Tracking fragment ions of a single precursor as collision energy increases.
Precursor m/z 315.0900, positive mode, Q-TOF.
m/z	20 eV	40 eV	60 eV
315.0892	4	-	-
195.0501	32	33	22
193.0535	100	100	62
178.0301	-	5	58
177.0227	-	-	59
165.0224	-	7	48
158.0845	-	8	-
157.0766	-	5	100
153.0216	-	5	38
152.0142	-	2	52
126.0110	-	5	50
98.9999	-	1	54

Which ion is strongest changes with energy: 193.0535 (C10H10ClN2+) at the low end, 157.0766 (C10H9N2+) at the high end.
What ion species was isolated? [M+H]+
Give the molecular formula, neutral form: C17H15ClN2O2
Propose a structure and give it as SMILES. CC(OC(=O)c1ccccc1)c1nc2cc(Cl)ccc2n1C
